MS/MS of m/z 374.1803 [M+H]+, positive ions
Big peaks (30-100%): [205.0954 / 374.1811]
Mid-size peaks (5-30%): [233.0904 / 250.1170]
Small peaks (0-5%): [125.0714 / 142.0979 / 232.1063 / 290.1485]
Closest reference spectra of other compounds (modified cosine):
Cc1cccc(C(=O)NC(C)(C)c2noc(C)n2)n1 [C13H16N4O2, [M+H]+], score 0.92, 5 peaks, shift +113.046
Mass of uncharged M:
373.1726
Formula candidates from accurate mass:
C16H22F3N5O2 (+1.2 ppm), C15H33Cl2N3OS (+2.4 ppm), C13H31N3O5S2 (+6.7 ppm); 65 CHNOPSFCl formulas within 10 ppm
Elemental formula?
C16H22F3N5O2
Formula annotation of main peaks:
250.1170 C10H15F3N3O+; 233.0904 C10H12F3N2O+; 205.0954 C9H12F3N2+
Annotation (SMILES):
Cc1nc(C(C)(C)NC(=O)C(C)c2c(C)nn(CC(F)(F)F)c2C)no1
Which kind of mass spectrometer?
Bruker timsTOF Pro 2
Collision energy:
20 eV
Collision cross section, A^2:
187.1
